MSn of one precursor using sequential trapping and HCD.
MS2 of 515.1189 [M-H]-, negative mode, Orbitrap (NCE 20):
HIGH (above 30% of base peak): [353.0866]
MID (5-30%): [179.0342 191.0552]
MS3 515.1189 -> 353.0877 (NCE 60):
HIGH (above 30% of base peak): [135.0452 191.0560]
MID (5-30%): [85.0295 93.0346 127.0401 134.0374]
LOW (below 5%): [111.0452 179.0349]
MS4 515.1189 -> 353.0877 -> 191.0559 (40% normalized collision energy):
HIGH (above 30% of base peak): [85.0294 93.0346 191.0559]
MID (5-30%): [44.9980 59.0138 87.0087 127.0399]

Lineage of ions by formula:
C25H23O12- -(C9H6O3)-> C16H17O9- -(C9H6O3)-> C7H11O6-
{"formula": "C25H24O12", "class": "Organooxygen compounds / Alcohols and polyols", "smiles": "O=C(C=Cc1ccc(O)c(O)c1)OC1CC(O)(C(=O)O)CC(OC(=O)C=Cc2ccc(O)c(O)c2)C1O", "name": "Dicaffeoylquinic acid", "main_family": "Asteraceae"}
